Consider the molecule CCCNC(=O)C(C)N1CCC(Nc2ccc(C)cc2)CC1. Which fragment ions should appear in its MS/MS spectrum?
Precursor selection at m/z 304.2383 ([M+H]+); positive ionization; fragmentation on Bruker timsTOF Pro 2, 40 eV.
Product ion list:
69.070 38
72.081 212
81.070 38
84.081 50
86.097 175
98.097 954
110.097 999
112.113 53
143.119 35
145.089 41
160.113 469
197.165 46
